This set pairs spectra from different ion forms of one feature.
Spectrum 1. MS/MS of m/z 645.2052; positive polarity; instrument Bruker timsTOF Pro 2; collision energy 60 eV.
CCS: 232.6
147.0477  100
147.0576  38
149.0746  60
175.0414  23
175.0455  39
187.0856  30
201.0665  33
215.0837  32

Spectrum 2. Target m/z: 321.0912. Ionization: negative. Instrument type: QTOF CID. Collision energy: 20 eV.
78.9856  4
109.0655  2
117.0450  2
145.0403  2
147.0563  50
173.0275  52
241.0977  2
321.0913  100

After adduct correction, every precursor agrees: 322.0990 from 645.2052 as [2M+H]+; 322.0985 from 321.0912 as [M-H]-.
Question: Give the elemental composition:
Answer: C15H18N2O4S
Question: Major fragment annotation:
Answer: from the [M-H]- precursor, 173.0275 C7H9O3S-; 147.0563 C8H7N2O-; 78.9856 CH3O2S-
Question: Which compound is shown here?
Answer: 4-{2-[1-(methanesulfonylmethyl)cyclopropyl]acetyl}-1,2,3,4-tetrahydroquinoxalin-2-one
Question: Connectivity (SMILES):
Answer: CS(=O)(=O)CC1(CC(=O)N2CC(=O)Nc3ccccc32)CC1
